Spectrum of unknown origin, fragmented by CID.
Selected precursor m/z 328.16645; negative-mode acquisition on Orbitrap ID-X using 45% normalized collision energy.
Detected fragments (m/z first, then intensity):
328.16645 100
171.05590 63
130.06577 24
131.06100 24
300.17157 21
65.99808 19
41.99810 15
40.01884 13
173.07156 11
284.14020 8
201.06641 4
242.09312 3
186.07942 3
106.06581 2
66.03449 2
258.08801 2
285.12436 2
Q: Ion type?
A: [M-H]-
Q: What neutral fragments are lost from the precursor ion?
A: CO (carbon monoxide) to 300.17157
Q: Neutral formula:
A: C18H23N3O3
Q: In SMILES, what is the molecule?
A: CCC1(C)COCCN1C(=O)c1cc(=O)n(-c2ccc(C)cc2)[nH]1
